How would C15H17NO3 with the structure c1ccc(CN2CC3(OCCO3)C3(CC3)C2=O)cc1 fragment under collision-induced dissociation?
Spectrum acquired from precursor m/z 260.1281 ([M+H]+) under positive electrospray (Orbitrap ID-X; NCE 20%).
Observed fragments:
big peaks, > 30 % | 260.1281 [C15H18NO3+]
mid-size peaks, 5–30 % | 182.0811 [C9H12NO3+], 91.0541 [C7H7+]
small peaks, ≤ 5 % | 114.0550 [C5H8NO2+], 216.1019 [C13H14NO2+]
